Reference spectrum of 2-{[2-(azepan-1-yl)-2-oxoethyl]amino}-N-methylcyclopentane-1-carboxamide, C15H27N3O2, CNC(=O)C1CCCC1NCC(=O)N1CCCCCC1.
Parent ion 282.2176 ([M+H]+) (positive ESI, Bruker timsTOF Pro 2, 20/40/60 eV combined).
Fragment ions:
#Mass  I  assignment
67.0551  5  C5H7+
68.0510  3  C4H6N+
79.0552  4  C6H7+
81.0707  4  C6H9+
95.0499  27  C6H7O+
96.0816  13  C6H10N+
98.0971  6  C6H12N+
100.1128  43  C6H14N+
108.0815  5  C7H10N+
112.0763  2  C6H10NO+
124.0763  28  C7H10NO+
126.0919  38  C7H12NO+
137.1079  5  C8H13N2+
152.0711  11  C8H10NO2+
155.1184  20  C8H15N2O+
157.1341  13  C8H17N2O+
165.1028  2  C9H13N2O+
251.1762  15  C14H23N2O2+
264.2077  11  C15H26N3O+
282.2183  100  C15H28N3O2+
Collision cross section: 172.9
